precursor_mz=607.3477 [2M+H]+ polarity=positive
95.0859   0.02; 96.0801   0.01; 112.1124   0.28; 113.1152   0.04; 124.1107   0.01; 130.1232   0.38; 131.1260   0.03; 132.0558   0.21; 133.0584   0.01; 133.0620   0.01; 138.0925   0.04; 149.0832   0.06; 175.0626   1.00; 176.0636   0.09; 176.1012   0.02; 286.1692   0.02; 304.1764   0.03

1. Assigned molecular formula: C15H21N5O2
2. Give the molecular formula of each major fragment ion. 175.0626 C8H7N4O+, 149.0832 C7H9N4+, 138.0925 C8H12NO+, 132.0558 C7H6N3+, 130.1232 C7H16NO+, 112.1124 C7H14N+
3. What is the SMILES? CC(C)(O)C1CCCN1C(=O)NCc1nnc2ccccn12
4. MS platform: Bruker timsTOF Pro 2
5. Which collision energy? 60 eV
6. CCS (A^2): 230.7
